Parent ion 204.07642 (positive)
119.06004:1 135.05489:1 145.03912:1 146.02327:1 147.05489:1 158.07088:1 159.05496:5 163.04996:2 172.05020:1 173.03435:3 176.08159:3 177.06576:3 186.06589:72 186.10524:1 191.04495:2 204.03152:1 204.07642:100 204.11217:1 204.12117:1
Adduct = [M+H]+
Neutral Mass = 203.0695
Candidate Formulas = C7H13ClF3N (+1.4 ppm), C10H9N3O2 (-1.6 ppm), C5H10ClN7 (+2.6 ppm), C5H9F4N3O (+4.8 ppm)
Formula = C10H9N3O2
Precursor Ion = C10H10N3O2+
Fragments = 186.06589 C10H8N3O+
Rdbe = 8
Groups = carboxylic acid, pyridine, pyrazole
Smiles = Cn1cc(-c2ncccc2C(=O)O)cn1
Instrument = Orbitrap ID-X
Collision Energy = 20% (normalized)
